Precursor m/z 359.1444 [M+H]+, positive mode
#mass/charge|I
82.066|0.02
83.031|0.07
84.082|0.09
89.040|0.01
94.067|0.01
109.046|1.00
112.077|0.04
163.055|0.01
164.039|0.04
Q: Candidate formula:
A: C16H23FN2O4S
Q: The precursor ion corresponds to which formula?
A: C16H24FN2O4S+
Q: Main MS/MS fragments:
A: 164.039 C5H10NO3S+, 112.077 C6H10NO+, 109.046 C7H6F+, 84.082 C5H10N+
Q: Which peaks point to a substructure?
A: 109.046 = fluorobenzyl, 84.082 = tetrahydropyridinium (piperidine type)
Q: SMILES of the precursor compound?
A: CCC(Cc1ccc(F)cc1)NS(=O)(=O)N1CCC(C(=O)O)CC1
Q: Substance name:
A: 1-{[1-(4-fluorophenyl)butan-2-yl]sulfamoyl}piperidine-4-carboxylic acid
Q: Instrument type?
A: Bruker timsTOF Pro 2
Q: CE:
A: 60 eV
Q: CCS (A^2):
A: 172.2
